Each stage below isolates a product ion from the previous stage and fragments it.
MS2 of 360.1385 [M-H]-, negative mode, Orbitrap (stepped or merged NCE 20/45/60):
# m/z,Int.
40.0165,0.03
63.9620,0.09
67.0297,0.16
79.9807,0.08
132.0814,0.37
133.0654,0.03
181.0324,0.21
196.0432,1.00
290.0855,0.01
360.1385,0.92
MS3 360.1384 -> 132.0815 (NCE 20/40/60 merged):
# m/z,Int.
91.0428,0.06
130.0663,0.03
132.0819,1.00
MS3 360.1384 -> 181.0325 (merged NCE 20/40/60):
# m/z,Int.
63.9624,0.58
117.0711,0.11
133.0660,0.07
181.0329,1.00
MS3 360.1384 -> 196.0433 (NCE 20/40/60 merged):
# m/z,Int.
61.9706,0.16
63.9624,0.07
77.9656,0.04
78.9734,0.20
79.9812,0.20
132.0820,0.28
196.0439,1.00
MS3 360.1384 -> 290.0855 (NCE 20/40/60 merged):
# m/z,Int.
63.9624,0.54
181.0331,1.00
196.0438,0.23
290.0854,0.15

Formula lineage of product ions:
C18H22N3O3S- -(C9H12N2O3S)-> C9H10N-
C18H22N3O3S- -(C9H13N3O)-> C9H9O2S-
C18H22N3O3S- -(C9H12N2O)-> C9H10NO2S-
Neutral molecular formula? C18H23N3O3S. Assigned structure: O=S(=O)(NC1CC(Cn2cccn2)CC1O)c1cccc(C2CC2)c1.
